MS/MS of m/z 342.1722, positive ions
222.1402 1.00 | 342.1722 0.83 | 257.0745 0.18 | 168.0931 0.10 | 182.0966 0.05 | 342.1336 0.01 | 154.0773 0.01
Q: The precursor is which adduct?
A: [M+H]+
Q: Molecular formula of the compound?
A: C18H20FN5O
Q: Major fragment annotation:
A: 222.1402 C12H17FN3+; 168.0931 C8H11FN3+
Q: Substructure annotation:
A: nitrile, pyridine, piperidine, pyrimidine, aryl fluoride
Q: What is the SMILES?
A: CCc1ncnc(N2CCCC(COc3cc(C#N)ccn3)C2)c1F
Q: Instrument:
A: Orbitrap ID-X
Q: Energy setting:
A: NCE 20
